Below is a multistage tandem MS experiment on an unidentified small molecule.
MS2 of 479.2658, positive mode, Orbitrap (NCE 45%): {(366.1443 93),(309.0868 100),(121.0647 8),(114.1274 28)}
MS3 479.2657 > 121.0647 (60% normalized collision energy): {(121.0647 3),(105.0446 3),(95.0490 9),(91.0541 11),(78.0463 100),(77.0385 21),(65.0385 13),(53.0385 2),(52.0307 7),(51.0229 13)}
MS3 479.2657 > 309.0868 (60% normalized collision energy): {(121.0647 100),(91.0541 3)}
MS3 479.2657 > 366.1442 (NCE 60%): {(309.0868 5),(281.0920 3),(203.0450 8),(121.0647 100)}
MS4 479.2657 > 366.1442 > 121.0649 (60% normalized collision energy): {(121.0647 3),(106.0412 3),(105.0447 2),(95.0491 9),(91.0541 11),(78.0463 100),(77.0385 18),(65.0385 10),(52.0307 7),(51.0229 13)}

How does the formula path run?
C27H35N4O4+ -(C19H26N4O3)-> C8H9O+
C27H35N4O4+ -(C10H22N2)-> C17H13N2O4+
C27H35N4O4+ -(C7H15N)-> C20H20N3O4+ -(C12H11N3O3)-> C8H9O+
Question: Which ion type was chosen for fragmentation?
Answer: [M+H]+
Question: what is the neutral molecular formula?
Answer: C27H34N4O4
Question: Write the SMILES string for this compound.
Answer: CCC1CCCCN1CCCNC(=O)c1ccc2c(=O)n(Cc3ccc(OC)cc3)c(=O)[nH]c2c1
